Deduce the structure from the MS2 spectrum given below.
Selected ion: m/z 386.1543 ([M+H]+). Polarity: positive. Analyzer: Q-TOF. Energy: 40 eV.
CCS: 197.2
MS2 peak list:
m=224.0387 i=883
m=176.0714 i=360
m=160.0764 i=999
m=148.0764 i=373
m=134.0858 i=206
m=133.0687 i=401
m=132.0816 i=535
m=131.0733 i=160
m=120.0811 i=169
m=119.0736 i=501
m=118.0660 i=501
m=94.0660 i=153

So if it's [M+H]+, the molecule itself is 386.1543 - 1.0073 = 385.1470 Da.
101 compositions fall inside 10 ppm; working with C20H23N3O3S (+2.6 ppm; RDBE 11).
Interpreting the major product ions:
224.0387 C10H10NO3S+, loss of C10H14N2
160.0764 C10H10NO+, loss of C10H14N2O2S
132.0816 C9H10N+, loss of C11H14N2O3S
119.0736 C8H9N+, loss of C12H15N2O3S
118.0660 C8H8N+, loss of C12H16N2O3S
We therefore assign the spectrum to c1cc(S(=O)(=O)N2CCC(Nc3ccccc3)C2)cc2c1NC(=O)CCC2, a compound of formula C20H23N3O3S.
Stereo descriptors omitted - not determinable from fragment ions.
